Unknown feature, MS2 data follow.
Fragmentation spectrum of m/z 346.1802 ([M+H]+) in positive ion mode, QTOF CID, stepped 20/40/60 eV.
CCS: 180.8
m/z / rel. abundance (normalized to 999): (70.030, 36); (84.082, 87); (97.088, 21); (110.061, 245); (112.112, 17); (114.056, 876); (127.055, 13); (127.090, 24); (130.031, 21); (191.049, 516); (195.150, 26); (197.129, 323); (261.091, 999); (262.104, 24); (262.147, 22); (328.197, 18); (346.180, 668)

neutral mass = 345.1722
precursor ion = C15H28N3O4S+
fragments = 261.091 C10H17N2O4S+, 197.129 C10H17N2O2+, 114.056 C5H8NO2+, 110.061 C6H8NO+, 84.082 C5H10N+, 70.030 C3H4NO+
diagnostic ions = 84.082 = tetrahydropyridinium (piperidine type)
formula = C15H27N3O4S
rdbe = 4
groups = sulfonamide; urea; piperidine; morpholine
smiles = O=C(N1CCOCC1)N1CCCC(S(=O)(=O)NC2CCCC2)C1
